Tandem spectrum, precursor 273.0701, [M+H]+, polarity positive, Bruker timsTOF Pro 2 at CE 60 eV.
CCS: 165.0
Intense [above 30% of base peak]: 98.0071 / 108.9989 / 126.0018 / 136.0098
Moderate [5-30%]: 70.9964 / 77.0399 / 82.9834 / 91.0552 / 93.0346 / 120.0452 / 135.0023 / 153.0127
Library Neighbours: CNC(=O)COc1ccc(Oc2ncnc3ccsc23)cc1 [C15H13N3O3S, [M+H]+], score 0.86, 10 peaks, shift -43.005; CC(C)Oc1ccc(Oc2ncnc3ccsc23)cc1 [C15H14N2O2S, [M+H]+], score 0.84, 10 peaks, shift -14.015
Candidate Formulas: C14H12N2O2S (+3.2 ppm), C12H14FO4P (+5.3 ppm), C6H17ClN6S2 (-6.0 ppm); 39 CHNOPSFCl formulas within 10 ppm
Formula: C14H12N2O2S
Name: 4-(4-ethoxyphenoxy)thieno[3,2-d]pyrimidine
Smiles: c1(Oc2ccc(OCC)cc2)ncnc2ccsc12
